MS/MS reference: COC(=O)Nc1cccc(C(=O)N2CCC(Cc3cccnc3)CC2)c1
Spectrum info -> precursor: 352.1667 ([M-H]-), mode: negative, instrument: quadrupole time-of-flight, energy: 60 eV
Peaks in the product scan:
abundant, over 30%:
116.050 [C8H6N-],118.066 [C8H8N-],159.056 [C9H7N2O-]
less abundant, 5 to 30%:
92.051 [C6H6N-],144.082 [C10H10N-],158.048 [C9H6N2O-],169.039 [C10H5N2O-],185.035 [C10H5N2O2-],187.052 [C10H7N2O2-],198.080 [C12H10N2O-],199.088 [C12H11N2O-]
low abundance, up to 5%:
117.022 [C7H3NO-],132.045 [C8H6NO-],147.058 [C8H7N2O-],197.074 [C12H9N2O-],225.067 [C13H9N2O2-]
